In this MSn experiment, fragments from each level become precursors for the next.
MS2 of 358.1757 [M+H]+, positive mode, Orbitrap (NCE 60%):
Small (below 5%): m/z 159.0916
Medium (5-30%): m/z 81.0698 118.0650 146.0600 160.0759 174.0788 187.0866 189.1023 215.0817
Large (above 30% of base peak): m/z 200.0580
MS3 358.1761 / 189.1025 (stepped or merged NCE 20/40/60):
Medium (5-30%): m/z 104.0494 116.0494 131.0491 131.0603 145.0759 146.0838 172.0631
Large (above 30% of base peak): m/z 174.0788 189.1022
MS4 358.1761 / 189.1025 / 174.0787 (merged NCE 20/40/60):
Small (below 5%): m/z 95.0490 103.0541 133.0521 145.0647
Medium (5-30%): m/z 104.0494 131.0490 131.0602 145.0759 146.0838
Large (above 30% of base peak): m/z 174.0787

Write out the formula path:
C19H24N3O4+, minus C8H11NO3 gives C11H13N2O+, minus CH3 gives C10H10N2O+
Formula: C19H23N3O4. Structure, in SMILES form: n1c(-c2ccccc2OC)c(C(=O)NC2CCC(C(=O)O)CC2)cn1C.
